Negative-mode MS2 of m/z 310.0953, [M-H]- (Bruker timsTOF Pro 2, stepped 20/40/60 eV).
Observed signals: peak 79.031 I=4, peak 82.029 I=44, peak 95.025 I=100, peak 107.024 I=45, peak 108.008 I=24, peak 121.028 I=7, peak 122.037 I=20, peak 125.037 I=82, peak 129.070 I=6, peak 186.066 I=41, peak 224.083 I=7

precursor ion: C15H12N5O3-
formula: C15H13N5O3
groups: amide; benzene ring
name: 1-{[3-(4-methylphenyl)-1,2,4-oxadiazol-5-yl]methyl}-6-oxo-1,6-dihydropyridazine-3-carboxamide
smiles: C(N)(=O)c1ccc(=O)n(Cc2nc(-c3ccc(C)cc3)no2)n1
